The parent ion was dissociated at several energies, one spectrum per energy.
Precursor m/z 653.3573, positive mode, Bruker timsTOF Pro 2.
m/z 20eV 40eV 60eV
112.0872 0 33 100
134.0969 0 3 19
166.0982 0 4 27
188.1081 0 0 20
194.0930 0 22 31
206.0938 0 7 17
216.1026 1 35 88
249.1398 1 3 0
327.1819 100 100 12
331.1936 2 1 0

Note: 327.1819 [C18H23N4O2+] is the top peak at low CE, replaced by 112.0872 [C5H10N3+] once the energy is high.
adduct: [2M+H]+
fragments: 327.1819 C18H23N4O2+; 216.1026 C13H14NO2+; 206.0938 C10H12N3O2+; 194.0930 C9H12N3O2+; 188.1081 C12H14NO+; 166.0982 C8H12N3O+; 134.0969 C9H12N+; 112.0872 C5H10N3+
formula: C18H22N4O2
smiles: c1cc(C)c(C)c(N2CC(C(=O)Nc3[nH]nc(C)c3C)CC2=O)c1
